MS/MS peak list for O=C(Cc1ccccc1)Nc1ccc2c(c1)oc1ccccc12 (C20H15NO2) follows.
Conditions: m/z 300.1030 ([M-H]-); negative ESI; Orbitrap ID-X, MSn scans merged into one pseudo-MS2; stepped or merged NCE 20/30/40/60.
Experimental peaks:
41.0031|0.03 / 91.0190|0.03 / 91.0548|0.71 / 111.0252|0.15 / 117.0345|0.17 / 182.0609|0.63 / 300.1030|1.00
